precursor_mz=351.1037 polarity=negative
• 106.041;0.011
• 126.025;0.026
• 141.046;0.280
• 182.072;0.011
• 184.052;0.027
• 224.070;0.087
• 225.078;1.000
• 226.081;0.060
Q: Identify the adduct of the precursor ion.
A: [M-H]-
Q: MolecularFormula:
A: C17H16N6OS
Q: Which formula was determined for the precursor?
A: C17H15N6OS-
Q: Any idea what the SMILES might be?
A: Cc1nc(SCc2nc3c(cnn3-c3ccccc3)c(=O)[nH]2)[nH]c1C
Q: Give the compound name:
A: 6-{[(4,5-dimethyl-1H-imidazol-2-yl)sulfanyl]methyl}-1-phenyl-1H,4H,5H-pyrazolo[3,4-d]pyrimidin-4-one
Q: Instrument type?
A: Bruker timsTOF Pro 2
Q: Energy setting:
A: 40 eV
Q: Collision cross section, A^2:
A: 186.7
